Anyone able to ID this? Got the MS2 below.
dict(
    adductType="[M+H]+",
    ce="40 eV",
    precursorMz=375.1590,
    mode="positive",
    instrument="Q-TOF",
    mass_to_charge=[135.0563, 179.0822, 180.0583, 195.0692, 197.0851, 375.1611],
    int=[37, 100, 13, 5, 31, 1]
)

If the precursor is [M+H]+, then M = 375.1590 - 1.0073 = 374.1517 Da.
102 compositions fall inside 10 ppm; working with C19H23ClN4O2 (+2.1 ppm; RDBE 10).
Diagnostic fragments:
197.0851 C10H14ClN2+, loss of C9H10N2O2
195.0692 C10H12ClN2+, loss of C9H12N2O2
180.0583 C10H11ClN+, loss of C9H13N3O2
179.0822 C9H11N2O2+, loss of C10H13ClN2
Substructure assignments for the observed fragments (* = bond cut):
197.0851 *N1CCC(c2ccc(Cl)cn2)CC1
195.0692 *N1CCC(c2ccc(Cl)cn2)CC1
180.0583 *CCC(CC*)c1ccc(Cl)cn1
179.0822 *C(=O)c1n[nH]c2c1CC(C)OC2C
The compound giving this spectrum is rac-5-chloro-2-{1-[(5R,7S)-5,7-dimethyl-1H,4H,5H,7H-pyrano[3,4-c]pyrazole-3-carbonyl]piperidin-4-yl}pyridine, C19H23ClN4O2, SMILES CC1Cc2c(C(=O)N3CCC(c4ccc(Cl)cn4)CC3)n[nH]c2C(C)O1.
